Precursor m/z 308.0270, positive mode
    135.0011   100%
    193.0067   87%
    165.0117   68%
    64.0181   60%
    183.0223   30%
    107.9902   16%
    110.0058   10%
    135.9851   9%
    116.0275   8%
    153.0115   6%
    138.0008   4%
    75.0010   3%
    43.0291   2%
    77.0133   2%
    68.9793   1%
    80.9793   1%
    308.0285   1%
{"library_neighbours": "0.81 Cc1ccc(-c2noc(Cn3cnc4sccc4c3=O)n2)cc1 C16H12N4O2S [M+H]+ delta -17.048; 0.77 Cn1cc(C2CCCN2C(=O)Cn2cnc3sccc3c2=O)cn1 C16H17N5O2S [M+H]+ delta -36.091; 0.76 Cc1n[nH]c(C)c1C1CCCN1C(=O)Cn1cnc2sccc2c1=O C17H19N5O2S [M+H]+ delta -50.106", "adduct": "[M+H]+", "formula": "C11H9N5O2S2", "smiles": "Cc1nnc(NC(=O)Cn2cnc3sccc3c2=O)s1", "instrument": "Orbitrap ID-X, MSn scans merged into one pseudo-MS2", "collision_energy": "NCE 15/20/40/60 merged"}
